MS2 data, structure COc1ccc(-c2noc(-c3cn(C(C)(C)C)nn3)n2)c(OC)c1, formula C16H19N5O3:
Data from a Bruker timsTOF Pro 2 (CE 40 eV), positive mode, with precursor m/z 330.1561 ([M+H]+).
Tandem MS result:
<peaks>
231.0643(0.309)
216.0410(0.708)
200.0460(0.338)
188.0459(0.479)
177.0665(1.000)
164.0699(0.829)
150.0552(0.425)
149.0458(0.556)
137.0607(0.511)
122.0611(0.405)
107.0499(0.393)
96.0199(0.539)
</peaks>
CCS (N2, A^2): 187.6
